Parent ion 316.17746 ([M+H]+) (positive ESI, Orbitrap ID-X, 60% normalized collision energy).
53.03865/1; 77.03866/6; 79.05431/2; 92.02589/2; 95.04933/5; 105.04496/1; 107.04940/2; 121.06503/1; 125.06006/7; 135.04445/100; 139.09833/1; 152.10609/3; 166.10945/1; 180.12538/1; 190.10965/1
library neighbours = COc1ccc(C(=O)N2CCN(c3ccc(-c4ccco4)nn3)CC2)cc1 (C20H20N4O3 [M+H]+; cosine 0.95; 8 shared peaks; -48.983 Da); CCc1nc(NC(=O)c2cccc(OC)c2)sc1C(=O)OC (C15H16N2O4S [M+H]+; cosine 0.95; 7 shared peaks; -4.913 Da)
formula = C16H21N5O2
precursor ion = C16H22N5O2+
fragments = 135.04445 C8H7O2+, 95.04933 C6H7O+, 77.03866 C6H5+
diagnostic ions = 135.04445 = methylenedioxybenzyl or methoxybenzoyl; 77.03866 = phenyl
rdbe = 9
groups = amide; methoxy; benzene ring; pyrimidine
smiles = N(C)(C)c1nc(N(C)C)ncc1NC(=O)c1ccc(OC)cc1
